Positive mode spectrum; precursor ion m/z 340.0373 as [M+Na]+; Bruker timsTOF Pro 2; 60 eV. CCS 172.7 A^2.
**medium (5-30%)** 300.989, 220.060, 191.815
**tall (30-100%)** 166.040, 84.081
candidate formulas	C9H14F3N3O2S2 (+0.4 ppm), C13H16ClNO4S (-2.5 ppm), C11H15ClF3NO2S (+5.3 ppm), C7H14ClFN5O4P (+7.8 ppm); 71 CHNOPSFCl formulas within 10 ppm
formula	C13H16ClNO4S
fragments	84.081 C5H10N+
smiles	Cc1ccc(Cl)c(S(=O)(=O)N2CCCC2(C)C(=O)O)c1
